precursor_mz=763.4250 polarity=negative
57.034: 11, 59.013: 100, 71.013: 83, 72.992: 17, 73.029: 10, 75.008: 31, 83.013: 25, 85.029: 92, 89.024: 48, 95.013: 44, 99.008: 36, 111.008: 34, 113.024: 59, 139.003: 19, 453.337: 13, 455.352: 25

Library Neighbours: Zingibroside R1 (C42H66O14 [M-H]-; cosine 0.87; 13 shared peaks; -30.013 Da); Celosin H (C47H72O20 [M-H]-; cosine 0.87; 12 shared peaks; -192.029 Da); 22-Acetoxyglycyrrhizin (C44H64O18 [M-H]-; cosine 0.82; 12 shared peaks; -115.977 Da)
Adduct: [M-H]-
Formula: C41H64O13
Rdbe: 10
Class: Lipids and lipid-like molecules > Prenol lipids > Terpene glycosides
Np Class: Terpenoids / Triterpenoids
Groups: carboxylic acid; alcohol; glycoside
Smiles: CC1(C)CCC2(C(=O)O)CCC3(C)C(=CCC4C5(C)CCC(OC6OC(C(=O)O)C(O)C(OC7OCC(O)C(O)C7O)C6O)C(C)(C)C5CCC43C)C2C1
Name: Momordin Ic
Instrument: Orbitrap ID-X
Collision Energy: NCE 60
